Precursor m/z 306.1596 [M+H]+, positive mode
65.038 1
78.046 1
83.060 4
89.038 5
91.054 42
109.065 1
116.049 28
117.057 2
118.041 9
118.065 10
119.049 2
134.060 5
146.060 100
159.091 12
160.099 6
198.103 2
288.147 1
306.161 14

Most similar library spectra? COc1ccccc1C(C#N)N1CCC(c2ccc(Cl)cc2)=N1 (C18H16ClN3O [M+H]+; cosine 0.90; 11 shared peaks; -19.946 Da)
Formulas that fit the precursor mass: C9H17F2N9O (-0.3 ppm), C11H23N5O3S (+0.5 ppm), C19H19N3O (-1.6 ppm), C13H24ClF4N (-3.3 ppm), C8H21F2N5O5 (+4.1 ppm); 9 CHNOPSFCl formulas within 5 ppm
Formula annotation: C19H19N3O
Which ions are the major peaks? 160.099 C10H12N2+, 159.091 C10H11N2+, 146.060 C9H8NO+, 134.060 C8H8NO+, 118.065 C8H8N+, 116.049 C8H6N+, 91.054 C7H7+, 89.038 C7H5+
Identify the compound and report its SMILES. c1ccc(C2CC(C)=NN2C(C#N)c2ccccc2OC)cc1
MS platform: Orbitrap ID-X
CE: stepped or merged NCE 15/20/60
